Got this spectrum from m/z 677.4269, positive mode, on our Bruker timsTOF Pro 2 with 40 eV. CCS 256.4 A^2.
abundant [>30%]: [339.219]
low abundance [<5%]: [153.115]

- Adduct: [2M+H]+
- Can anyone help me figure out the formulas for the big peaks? 339.219 C20H27N4O+; 153.115 C7H13N4+
- Determine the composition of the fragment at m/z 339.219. C20H27N4O+
- Formula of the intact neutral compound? C20H26N4O
- Rings/DBs: 10
- Identify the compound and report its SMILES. Cc1cccc(C2(C(=O)NCc3nnc4n3CCCC4)CCCC2)c1
